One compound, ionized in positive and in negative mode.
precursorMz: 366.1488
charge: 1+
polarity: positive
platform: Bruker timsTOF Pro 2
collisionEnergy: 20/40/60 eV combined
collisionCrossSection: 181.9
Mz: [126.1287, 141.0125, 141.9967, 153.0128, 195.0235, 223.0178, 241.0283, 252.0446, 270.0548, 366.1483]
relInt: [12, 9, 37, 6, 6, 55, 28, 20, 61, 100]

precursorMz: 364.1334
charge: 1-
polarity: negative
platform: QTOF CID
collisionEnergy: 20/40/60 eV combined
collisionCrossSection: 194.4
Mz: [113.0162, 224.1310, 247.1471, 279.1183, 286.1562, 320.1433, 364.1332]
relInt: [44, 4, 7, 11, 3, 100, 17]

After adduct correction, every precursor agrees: 365.1415 from 366.1488 as [M+H]+, 365.1407 from 364.1334 as [M-H]-.
Neutral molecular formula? C17H23N3O4S. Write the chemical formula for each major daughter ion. from the [M-H]- precursor, 320.1433 C16H22N3O2S-. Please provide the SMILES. O=C(O)c1csc(CNC(=O)C2CC(=O)N(C3CCCCCC3)C2)n1.
